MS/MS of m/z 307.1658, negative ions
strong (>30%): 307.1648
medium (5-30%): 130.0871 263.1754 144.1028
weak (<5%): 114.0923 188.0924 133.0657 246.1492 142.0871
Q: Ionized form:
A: [M-H]-
Q: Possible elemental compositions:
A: C14H26F2N2OS (-1.0 ppm), C11H25ClN6O2 (+1.1 ppm), C10H25N6O3P (+1.6 ppm), C16H24N2O4 (-1.7 ppm), C9H24N8O2S (-3.9 ppm); 10 CHNOPSFCl formulas within 5 ppm
Q: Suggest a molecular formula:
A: C16H24N2O4
Q: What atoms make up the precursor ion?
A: C16H23N2O4-
Q: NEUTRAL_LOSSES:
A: CO2 (carbon dioxide) to 263.1754
Q: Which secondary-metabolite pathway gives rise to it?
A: Amino acids and Peptides; Small peptides; Dipeptides
Q: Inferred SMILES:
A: CC(C)CC(NC(=O)C(O)C(N)Cc1ccccc1)C(=O)O
Q: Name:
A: Bestatin
Q: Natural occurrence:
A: Streptomyces olivoreticuli, Streptomyces abikoensis
Q: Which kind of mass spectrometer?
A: Orbitrap ID-X
Q: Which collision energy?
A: 20% (normalized)
